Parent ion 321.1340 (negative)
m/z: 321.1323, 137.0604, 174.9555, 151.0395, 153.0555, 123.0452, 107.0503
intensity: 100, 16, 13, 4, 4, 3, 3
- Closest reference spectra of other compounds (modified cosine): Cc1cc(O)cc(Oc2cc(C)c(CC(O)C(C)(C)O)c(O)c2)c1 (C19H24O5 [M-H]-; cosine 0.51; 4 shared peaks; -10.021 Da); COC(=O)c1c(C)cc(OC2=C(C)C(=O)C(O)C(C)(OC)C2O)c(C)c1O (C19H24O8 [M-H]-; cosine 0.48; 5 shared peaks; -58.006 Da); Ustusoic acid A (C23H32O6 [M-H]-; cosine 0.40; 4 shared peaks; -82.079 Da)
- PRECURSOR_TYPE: [M-H]-
- Which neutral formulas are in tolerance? C17H22O6 (-1.1 ppm), C16H17F3N4 (+2.3 ppm), C18H26OS2 (-3.8 ppm); 19 CHNOPSFCl formulas within 5 ppm
- Formula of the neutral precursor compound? C17H22O6
- What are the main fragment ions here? 153.0555 C8H9O3-; 151.0395 C8H7O3-; 137.0604 C8H9O2-; 123.0452 C7H7O2-; 107.0503 C7H7O-
- Identify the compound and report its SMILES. COC1(C)C(O)C(=O)C(C)=C(Oc2cc(C)cc(O)c2C)C1O
- Instrument: Orbitrap ID-X
- Collision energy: NCE 20
